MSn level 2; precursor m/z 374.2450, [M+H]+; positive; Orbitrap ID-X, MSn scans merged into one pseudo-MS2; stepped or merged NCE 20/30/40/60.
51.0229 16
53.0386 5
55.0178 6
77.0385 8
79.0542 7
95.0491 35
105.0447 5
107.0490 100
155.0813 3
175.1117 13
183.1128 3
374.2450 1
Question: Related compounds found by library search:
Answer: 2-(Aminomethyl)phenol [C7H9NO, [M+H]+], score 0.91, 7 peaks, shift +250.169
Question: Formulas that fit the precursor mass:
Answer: C19H36NO4P (-1.3 ppm), C14H31N9OS (+1.3 ppm), C11H32FN9O2S (-1.7 ppm), C21H31N3O3 (+3.2 ppm); 15 CHNOPSFCl formulas within 5 ppm
Question: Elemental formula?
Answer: C21H31N3O3
Question: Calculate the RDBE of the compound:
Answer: 8
Question: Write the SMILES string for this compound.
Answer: O=C(NCc1ccc(OC2CCCC2)cc1)N1CCC(N2CCOCC2)C1
